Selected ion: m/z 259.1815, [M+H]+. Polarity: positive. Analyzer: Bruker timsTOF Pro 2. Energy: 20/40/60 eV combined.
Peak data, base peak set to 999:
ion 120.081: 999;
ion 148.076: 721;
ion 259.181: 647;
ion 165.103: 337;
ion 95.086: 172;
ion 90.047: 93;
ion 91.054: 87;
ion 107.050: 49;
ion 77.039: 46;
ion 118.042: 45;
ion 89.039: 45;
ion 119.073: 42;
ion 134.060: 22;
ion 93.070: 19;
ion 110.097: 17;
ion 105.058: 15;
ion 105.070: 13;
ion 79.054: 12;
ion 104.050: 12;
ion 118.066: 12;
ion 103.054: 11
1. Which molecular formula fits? C16H22N2O
2. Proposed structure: CNC(=O)c1ccc(CNC2CC3CCC2C3)cc1
